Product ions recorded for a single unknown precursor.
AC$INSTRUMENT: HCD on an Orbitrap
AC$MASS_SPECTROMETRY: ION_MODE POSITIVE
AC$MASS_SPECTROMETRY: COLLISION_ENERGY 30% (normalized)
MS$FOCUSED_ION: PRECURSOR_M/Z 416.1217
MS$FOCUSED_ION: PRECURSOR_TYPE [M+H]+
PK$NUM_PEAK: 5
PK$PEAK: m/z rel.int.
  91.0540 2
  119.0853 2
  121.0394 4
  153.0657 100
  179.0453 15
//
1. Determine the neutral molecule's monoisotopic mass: 415.1144
2. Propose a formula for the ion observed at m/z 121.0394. C6H5N2O+
3. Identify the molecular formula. C21H16F3N3O3
4. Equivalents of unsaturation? 14
5. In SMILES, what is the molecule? COc1ccncc1C(=O)NC(=O)Nc1ccc(-c2ccccc2)c(C(F)(F)F)c1
6. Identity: S1P1 Agonist III
